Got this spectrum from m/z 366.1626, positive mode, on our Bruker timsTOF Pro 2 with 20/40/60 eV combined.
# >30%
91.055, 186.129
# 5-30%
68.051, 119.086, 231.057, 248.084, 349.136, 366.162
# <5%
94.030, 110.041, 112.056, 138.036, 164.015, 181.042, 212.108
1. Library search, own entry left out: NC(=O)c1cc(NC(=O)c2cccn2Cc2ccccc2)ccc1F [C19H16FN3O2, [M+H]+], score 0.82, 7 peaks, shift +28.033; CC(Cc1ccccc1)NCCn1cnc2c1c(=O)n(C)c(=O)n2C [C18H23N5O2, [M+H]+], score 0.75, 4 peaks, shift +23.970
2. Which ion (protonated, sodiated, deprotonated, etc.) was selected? [M+H]+
3. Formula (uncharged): C21H20FN3O2
4. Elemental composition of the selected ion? C21H21FN3O2+
5. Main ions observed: 349.136 C21H18FN2O2+; 248.084 C12H11FN3O2+; 231.057 C12H8FN2O2+; 181.042 C8H6FN2O2+; 164.015 C8H3FNO2+; 138.036 C7H5FNO+; 68.051 C4H6N+
6. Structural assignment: CC(Cc1ccccc1)n1cccc1C(=O)Nc1ccc(F)c(C(N)=O)c1
7. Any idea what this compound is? N-(3-carbamoyl-4-fluorophenyl)-1-(1-phenylpropan-2-yl)-1H-pyrrole-2-carboxamide
